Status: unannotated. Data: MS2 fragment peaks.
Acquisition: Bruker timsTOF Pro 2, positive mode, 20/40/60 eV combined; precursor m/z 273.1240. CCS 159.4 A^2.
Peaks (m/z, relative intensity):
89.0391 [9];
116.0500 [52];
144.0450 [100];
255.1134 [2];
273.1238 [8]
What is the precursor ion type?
[M+H]+
Write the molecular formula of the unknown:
C15H16N2O3
Q: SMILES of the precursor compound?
O=C(O)C1CCCN(C(=O)c2ccc3[nH]ccc3c2)C1
Name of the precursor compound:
1-(1H-indole-5-carbonyl)piperidine-3-carboxylic acid
